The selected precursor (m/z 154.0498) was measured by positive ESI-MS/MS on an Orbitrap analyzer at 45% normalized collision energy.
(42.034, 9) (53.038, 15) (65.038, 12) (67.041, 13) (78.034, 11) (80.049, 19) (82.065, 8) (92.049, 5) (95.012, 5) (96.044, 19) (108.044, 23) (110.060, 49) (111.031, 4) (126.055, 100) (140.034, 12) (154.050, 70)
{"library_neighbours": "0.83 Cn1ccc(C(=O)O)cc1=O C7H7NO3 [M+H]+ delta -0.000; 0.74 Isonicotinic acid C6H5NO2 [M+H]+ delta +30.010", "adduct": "[M+H]+", "formula": "C7H7NO3", "neutral_losses": "CO (carbon monoxide) to 126.055; CO2 (carbon dioxide) to 110.060; CH2O2 (formic acid (or H2O + CO)) to 108.044", "class": "Pyridinecarboxylic acids and derivatives", "smiles": "c1(C(=O)O)ccc(=O)n(C)c1"}
